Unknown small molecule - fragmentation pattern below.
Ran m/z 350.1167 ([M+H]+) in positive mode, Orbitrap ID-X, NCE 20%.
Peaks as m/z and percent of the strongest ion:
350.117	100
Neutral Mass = 349.1096
Precursor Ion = C16H20N3O4S+
Formula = C16H19N3O4S
Smiles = Cc1[nH]c(C2CCN(S(=O)(=O)c3ccccc3)CC2)nc1C(=O)O
